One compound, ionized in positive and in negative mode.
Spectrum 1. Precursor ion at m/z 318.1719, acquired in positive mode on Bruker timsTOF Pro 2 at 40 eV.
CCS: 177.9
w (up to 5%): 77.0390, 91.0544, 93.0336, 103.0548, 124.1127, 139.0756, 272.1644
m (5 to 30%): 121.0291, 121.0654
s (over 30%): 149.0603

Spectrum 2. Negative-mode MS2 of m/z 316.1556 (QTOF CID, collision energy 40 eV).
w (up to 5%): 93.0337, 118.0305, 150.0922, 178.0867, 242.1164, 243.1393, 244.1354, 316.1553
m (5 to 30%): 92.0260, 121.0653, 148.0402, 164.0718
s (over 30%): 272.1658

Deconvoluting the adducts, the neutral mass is 317.1646 from 318.1719 as [M+H]+, 317.1629 from 316.1556 as [M-H]-.
- Molecular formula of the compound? C18H23NO4
- Write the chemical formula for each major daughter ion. from the [M-H]- precursor, 272.1658 C17H22NO2-; 164.0718 C9H10NO2-; 148.0402 C8H6NO2-; 121.0653 C8H9O-; 92.0260 C6H4O-
- Report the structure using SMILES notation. CCOc1cccc(C(=O)N2CC3CCCCC3(C(=O)O)C2)c1
